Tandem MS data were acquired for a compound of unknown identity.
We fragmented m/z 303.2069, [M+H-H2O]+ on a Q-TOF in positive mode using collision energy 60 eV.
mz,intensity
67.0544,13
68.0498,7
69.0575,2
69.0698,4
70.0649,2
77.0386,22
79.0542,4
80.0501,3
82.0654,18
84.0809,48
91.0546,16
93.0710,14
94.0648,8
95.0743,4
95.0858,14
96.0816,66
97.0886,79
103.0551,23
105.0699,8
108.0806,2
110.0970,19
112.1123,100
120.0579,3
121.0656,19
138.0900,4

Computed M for [M+H-H2O]+: 303.2069 + 17.0033 = 320.2102
Searched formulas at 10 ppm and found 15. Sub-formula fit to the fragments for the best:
C18H28N2O3 +0.6 ppm, 99%
C12H29N6O2P +3.8 ppm, 95%
C14H24N8O +9.0 ppm, 96%
C14H24N8O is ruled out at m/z 121.0656, a fragment that C18H28N2O3 explains as C8H9O+.
Best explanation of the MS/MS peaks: C18H28N2O3 (+0.6 ppm, RDBE 6).
Working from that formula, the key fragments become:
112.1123 C7H14N+, loss of C11H13NO2
110.0970 C7H12N+, loss of C11H15NO2
103.0551 C8H7+, loss of C10H20N2O2
97.0886 C6H11N+, loss of C12H16NO2
96.0816 C6H10N+, loss of C12H17NO2
84.0809 C5H10N+, loss of C13H17NO2
77.0386 C6H5+, loss of C12H22N2O2; phenyl
Result: N-[2-(2-ethoxyphenyl)ethyl]-2-(2-hydroxypropan-2-yl)pyrrolidine-1-carboxamide | C18H28N2O3 | CCOc1ccccc1CCNC(=O)N1CCCC1C(C)(C)O
